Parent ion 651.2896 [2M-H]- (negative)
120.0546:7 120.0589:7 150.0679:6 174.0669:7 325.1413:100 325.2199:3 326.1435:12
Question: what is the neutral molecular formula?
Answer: C16H18N6O2
Question: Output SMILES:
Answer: CN(CC1OCCC1c1ncn[nH]1)C(=O)c1cnc2ccccn12
Question: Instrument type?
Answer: Bruker timsTOF Pro 2
Question: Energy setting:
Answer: stepped 20/40/60 eV
Question: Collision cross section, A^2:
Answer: 244.3
